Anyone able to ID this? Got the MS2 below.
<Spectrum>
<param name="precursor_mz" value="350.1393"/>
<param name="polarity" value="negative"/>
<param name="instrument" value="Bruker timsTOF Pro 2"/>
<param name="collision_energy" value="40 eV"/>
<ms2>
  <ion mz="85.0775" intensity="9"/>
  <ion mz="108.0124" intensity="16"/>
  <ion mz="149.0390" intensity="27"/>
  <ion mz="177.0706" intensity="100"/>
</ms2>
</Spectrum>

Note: [M+HCOO]- assumed; M = 350.1393 - 44.9982 = 305.1411 Da.
A 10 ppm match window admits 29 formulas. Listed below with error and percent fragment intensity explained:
C12H23N3O4S +0.6 ppm, 100%
C13H19N7S -3.8 ppm, 100%
C8H16F5N7 +7.7 ppm, 100%
Fragment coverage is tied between C12H23N3O4S and C13H19N7S; the assignment is C12H23N3O4S (+0.6 ppm, RDBE 3).
Consistent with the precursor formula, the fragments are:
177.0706 C6H13N2O2S-, loss of C7H11NO4
149.0390 C4H9N2O2S-, loss of C9H15NO4
108.0124 C2H6NO2S-, loss of C11H18N2O4
85.0775 C4H9N2-, loss of C9H15NO6S
Cleaved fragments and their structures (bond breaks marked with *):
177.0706 *N1CCN(S(=O)(=O)CC)CC1
149.0390 *N1CCN(S(*)(=O)=O)CC1
108.0124 *N(*)S(=O)(=O)CC
85.0775 *N1CCN(*)CC1
Identity: 4-(ethanesulfonyl)-N-(oxan-4-yl)piperazine-1-carboxamide, C12H23N3O4S, structure CCS(=O)(=O)N1CCN(C(=O)NC2CCOCC2)CC1.
